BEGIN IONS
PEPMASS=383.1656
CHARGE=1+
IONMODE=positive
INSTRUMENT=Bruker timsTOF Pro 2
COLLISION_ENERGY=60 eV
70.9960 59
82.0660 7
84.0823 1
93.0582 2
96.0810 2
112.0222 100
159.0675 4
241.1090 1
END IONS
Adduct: [M+H]+
Formula: C19H22N6OS
Name: 1-[(2-methyl-1,3-thiazol-4-yl)methyl]-N-[4-(2H-1,2,3-triazol-2-yl)phenyl]piperidine-4-carboxamide
Smiles: Cc1nc(CN2CCC(C(=O)Nc3ccc(-n4nccn4)cc3)CC2)cs1
